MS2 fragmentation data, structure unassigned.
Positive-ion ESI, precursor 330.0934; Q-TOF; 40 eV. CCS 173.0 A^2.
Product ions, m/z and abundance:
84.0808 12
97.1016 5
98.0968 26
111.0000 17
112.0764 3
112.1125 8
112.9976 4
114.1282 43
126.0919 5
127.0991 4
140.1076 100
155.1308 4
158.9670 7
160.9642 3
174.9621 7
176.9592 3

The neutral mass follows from [M+H]+ as 330.0934 - 1.0073 = 329.0861 Da.
67 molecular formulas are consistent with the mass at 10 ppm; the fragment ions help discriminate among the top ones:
C11H21FNO5PS -0.3 ppm, 97%
C15H20ClNO3S +2.7 ppm, 96%
C14H20NO4PS +3.2 ppm, 96%
C9H21ClN5O2PS +5.8 ppm, 96%
Fragment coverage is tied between C15H20ClNO3S and C11H21FNO5PS; the assignment is C15H20ClNO3S (+2.7 ppm, RDBE 6).
Identify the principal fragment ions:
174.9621 C6H4ClO2S+, loss of C9H17NO
140.1076 C8H14NO+, loss of C7H7ClO2S
114.1282 C7H16N+, loss of C8H5ClO3S
112.1125 C7H14N+, loss of C8H7ClO3S
111.0000 C6H4Cl+, loss of C9H17NO3S
98.0968 C6H12N+, loss of C9H9ClO3S
84.0808 C5H10N+, loss of C10H11ClO3S; tetrahydropyridinium (piperidine type)
Structural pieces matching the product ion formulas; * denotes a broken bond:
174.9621 *S(=O)(=O)c1cccc(Cl)c1
140.1076 *C(=O)N1CC(C)CC(C)C1
114.1282 *N1CC(C)CC(C)C1
112.1125 *N1CC(C)CC(C)C1
Hence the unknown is CC1CC(C)CN(C(=O)CS(=O)(=O)c2cccc(Cl)c2)C1, corresponding to C15H20ClNO3S.
